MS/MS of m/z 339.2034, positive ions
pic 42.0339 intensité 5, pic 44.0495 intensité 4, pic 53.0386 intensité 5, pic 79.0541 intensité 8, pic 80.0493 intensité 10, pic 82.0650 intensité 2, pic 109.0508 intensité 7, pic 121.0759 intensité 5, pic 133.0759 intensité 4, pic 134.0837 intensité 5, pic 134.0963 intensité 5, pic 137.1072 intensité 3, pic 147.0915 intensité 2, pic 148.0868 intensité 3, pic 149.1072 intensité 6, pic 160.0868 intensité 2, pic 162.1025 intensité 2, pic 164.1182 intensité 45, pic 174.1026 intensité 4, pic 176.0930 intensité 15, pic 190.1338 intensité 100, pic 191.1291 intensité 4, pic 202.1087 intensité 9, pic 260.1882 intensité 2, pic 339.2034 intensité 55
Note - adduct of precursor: [M+H]+
Formula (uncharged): C17H22N8
How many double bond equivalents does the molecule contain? 11
Structure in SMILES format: Cc1cc(N2CCN(c3nc(C)nc(C)c3C)CC2)n2ncnc2n1
MS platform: Orbitrap ID-X, MSn scans merged into one pseudo-MS2
CE: stepped or merged NCE 20/40/45/60
